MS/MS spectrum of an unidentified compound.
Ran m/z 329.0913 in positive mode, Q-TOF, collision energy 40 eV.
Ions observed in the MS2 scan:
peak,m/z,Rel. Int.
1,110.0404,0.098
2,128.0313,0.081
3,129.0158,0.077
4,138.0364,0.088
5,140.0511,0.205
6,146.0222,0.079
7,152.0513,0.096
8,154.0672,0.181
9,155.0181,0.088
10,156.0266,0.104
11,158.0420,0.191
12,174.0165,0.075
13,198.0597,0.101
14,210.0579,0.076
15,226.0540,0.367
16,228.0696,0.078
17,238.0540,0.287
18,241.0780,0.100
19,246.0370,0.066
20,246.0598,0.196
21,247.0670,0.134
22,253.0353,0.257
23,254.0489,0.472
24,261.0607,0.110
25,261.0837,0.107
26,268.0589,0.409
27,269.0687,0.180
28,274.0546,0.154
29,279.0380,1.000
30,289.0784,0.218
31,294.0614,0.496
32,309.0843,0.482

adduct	[M+H]+
formula	C15H12F4N2O2
smiles	COc1ccc(N(C)C(=O)c2cccnc2C(F)(F)F)cc1F
